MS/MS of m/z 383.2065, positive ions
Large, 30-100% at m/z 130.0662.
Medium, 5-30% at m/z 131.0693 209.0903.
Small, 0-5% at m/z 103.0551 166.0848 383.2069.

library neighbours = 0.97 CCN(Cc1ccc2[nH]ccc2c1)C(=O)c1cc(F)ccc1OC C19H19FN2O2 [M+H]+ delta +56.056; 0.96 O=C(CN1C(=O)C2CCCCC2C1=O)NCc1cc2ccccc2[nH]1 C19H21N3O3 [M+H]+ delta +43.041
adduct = [M+H]+
formula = C19H25F3N4O
fragments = 209.0903 C8H12F3N2O+, 166.0848 C7H11F3N+
smiles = CCN(Cc1ccc2[nH]ccc2c1)C(=O)NC1CCN(CC(F)(F)F)CC1
instrument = Bruker timsTOF Pro 2
collision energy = stepped 20/40/60 eV
ccs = 186.7
